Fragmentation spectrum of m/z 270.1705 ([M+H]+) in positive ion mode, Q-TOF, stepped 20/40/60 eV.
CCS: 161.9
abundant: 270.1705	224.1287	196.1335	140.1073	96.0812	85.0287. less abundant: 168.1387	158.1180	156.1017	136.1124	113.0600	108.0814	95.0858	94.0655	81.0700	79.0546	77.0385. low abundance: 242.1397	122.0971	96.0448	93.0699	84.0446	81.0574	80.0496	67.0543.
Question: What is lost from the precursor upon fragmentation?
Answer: C2H6O (ethanol) to 224.1287; C3H6O2 (C3H6O2 (methyl acetate or propionic acid)) to 196.1335
Question: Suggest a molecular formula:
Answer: C14H23NO4
Question: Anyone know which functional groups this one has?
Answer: carboxylic acid; amide; piperidine
Question: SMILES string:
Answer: CCOC1CC1C(=O)N1CCCC(CCC(=O)O)C1
